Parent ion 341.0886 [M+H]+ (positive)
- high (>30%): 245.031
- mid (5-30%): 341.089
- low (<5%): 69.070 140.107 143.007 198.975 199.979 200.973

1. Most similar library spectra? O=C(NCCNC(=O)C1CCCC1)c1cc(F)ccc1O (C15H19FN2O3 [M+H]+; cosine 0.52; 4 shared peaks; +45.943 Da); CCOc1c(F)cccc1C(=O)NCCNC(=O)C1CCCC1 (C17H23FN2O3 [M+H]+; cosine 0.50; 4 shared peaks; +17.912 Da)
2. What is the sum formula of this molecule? C16H18ClFN2OS
3. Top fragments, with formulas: 245.031 C10H11ClFN2S+
4. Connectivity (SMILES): S(Cc1c(F)cccc1Cl)C1=NCCN1C(=O)C1CCCC1
5. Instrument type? Orbitrap ID-X
6. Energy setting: NCE 20
